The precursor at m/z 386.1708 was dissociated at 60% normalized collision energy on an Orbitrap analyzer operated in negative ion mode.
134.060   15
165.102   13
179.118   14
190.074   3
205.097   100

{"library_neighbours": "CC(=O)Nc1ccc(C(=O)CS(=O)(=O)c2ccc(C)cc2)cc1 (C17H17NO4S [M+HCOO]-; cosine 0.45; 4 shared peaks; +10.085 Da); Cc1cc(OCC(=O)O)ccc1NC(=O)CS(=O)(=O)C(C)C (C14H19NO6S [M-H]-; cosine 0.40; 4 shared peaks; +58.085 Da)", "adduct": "[M+HCOO]-", "formula": "C19H23N3O3", "fragments": "205.097 C11H13N2O2-; 179.118 C10H15N2O-; 165.102 C9H13N2O-; 134.060 C8H8NO-", "groups": "amide; ketone; benzene ring; pyrimidine", "smiles": "CC(=O)c1cccc(NC(=O)Cn2c(C)nc(C(C)(C)C)cc2=O)c1"}
